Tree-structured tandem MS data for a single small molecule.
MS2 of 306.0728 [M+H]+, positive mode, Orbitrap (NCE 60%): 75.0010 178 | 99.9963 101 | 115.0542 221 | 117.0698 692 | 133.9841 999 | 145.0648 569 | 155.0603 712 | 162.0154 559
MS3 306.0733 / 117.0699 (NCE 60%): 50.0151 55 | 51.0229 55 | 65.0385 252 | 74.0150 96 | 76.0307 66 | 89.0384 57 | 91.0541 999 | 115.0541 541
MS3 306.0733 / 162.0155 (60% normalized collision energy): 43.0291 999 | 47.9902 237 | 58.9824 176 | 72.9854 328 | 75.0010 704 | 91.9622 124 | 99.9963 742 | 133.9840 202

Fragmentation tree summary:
C14H16N3OS2+, minus C5H7N3OS2 gives C9H9+
C14H16N3OS2+, minus C10H8O gives C4H8N3S2+
Which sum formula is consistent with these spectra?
C14H15N3OS2
Give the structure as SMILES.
CCSc1nnc(NC(=O)C2CC2c2ccccc2)s1
